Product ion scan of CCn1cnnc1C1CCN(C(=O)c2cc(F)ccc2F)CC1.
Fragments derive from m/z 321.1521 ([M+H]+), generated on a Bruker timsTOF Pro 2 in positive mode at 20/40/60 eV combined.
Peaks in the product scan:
321.153  100 / 141.016  86 / 113.020  24
